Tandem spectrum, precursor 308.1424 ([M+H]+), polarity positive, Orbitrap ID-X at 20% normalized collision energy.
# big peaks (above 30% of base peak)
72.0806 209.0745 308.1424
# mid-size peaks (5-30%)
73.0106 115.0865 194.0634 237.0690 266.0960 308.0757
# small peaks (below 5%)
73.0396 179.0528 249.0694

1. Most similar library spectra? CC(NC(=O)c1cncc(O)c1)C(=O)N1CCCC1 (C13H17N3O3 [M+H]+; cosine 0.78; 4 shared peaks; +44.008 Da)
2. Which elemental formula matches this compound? C15H21N3O2S
3. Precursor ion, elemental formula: C15H22N3O2S+
4. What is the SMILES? CCCN1CNC(=S)N(c2ccc(C(=O)OCC)cc2)C1
5. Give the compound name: ethyl 4-(5-propyl-2-thioxo-1,3,5-triazinan-1-yl)benzoate
